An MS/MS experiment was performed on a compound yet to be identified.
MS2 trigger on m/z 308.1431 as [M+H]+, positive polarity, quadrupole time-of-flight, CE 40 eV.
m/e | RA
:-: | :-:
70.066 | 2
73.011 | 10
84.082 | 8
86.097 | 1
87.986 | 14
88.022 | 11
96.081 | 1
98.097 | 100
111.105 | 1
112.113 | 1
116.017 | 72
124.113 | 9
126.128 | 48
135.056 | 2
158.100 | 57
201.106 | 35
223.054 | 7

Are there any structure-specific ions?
84.082 = tetrahydropyridinium (piperidine type)
Formula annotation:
C15H21N3O2S
RDB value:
7
Functional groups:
tertiary amine, thioether, piperidine, furan
Tentative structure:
c1(C)occc1-c1nnc(SCCCN2CCCCC2)o1
